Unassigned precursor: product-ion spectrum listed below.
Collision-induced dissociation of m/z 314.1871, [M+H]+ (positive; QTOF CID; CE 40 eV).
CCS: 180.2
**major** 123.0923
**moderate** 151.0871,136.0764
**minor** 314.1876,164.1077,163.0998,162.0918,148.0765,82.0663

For [M+H]+ the neutral molecule weighs 314.1871 - 1.0073 = 313.1798.
We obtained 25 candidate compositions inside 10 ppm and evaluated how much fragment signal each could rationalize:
C15H24FN3O3 -1.1 ppm, 97%
C18H23N3O2 +2.5 ppm, 97%
C11H20FN9O +7.5 ppm, 97%
C15H27N3O2S -8.2 ppm, 97%
Parsimony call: C18H23N3O2 (+2.5 ppm, RDBE 9) beats C15H24FN3O3, which covers the fragments equally but needs more heteroatom kinds.
Main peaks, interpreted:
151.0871 C8H11N2O+, loss of C10H13NO
148.0765 C9H10NO+, loss of C9H14N2O
136.0764 C8H10NO+, loss of C10H14N2O
123.0923 C7H11N2+, loss of C11H13NO2
82.0663 C5H8N+, loss of C13H16N2O2
With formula C18H23N3O2, the structure that explains the spectrum is COc1ccc2c(c1)CCCN2C(=O)Cc1c(C)nn(C)c1C.
